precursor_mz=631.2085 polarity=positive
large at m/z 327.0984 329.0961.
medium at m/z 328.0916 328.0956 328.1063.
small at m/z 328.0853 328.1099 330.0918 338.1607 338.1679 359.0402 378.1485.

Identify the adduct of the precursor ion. [2M+Na]+. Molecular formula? C15H17ClN4O. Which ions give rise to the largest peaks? 327.0984 C15H17ClN4NaO+. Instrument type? Bruker timsTOF Pro 2. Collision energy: 40 eV. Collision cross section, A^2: 252.6.
